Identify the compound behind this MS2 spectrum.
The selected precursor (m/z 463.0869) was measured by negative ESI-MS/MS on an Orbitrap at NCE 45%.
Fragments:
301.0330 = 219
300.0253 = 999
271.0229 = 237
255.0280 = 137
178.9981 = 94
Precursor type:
[M-H]-
Exact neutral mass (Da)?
464.0955
Label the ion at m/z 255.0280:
C14H7O5-
What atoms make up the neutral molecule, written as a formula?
C21H20O12
What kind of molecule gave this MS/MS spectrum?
Phenylpropanoids and polyketides > Flavonoids > Flavonoid glycosides
What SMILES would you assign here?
O=c1c(OC2OC(CO)C(O)C(O)C2O)c(-c2ccc(O)c(O)c2)oc2cc(O)cc(O)c12
